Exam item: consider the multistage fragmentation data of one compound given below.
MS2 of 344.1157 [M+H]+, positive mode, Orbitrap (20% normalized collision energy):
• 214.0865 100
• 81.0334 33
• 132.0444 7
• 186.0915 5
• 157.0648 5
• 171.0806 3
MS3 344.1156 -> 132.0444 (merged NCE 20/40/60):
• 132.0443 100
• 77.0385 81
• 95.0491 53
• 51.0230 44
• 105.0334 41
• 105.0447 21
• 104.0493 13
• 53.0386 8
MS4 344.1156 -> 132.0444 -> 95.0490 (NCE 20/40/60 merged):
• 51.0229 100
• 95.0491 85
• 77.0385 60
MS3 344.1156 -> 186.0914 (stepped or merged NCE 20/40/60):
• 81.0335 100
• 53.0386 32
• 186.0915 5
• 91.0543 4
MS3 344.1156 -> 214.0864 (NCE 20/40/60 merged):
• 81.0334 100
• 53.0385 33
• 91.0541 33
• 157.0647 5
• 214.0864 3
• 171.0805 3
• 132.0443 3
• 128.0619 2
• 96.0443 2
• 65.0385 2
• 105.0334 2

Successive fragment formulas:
C18H19ClN3O2+ -(C10H13ClN2O)-> C8H6NO+
C18H19ClN3O2+ -(C6H7ClN2O)-> C12H12NO+
C18H19ClN3O2+ -(C5H7ClN2)-> C13H12NO2+
FORMULA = C18H18ClN3O2
NAME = N-benzyl-5-[(4-chloro-3,5-dimethyl-1H-pyrazol-1-yl)methyl]-2-furamide
SMILES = Cc1nn(Cc2ccc(C(=O)NCc3ccccc3)o2)c(C)c1Cl
